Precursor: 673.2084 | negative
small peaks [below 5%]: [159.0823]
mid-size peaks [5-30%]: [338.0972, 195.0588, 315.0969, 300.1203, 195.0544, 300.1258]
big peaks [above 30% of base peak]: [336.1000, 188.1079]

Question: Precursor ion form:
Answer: [2M-H]-
Question: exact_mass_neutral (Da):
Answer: 337.1081
Question: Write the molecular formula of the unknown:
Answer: C17H20ClNO4
Question: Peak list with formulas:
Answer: 336.1000 C17H19ClNO4-; 300.1258 C17H18NO4-; 195.0588 C11H12ClO-; 188.1079 C12H14NO-; 159.0823 C11H11O-
Question: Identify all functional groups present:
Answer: carboxylic acid; amide; benzene ring; aryl chloride
Question: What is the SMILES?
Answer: O=C(O)C1CC1C(=O)NCC1(c2ccccc2Cl)CCOCC1
Question: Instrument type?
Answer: Bruker timsTOF Pro 2
Question: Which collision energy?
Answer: 60 eV
Question: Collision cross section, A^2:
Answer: 244.1
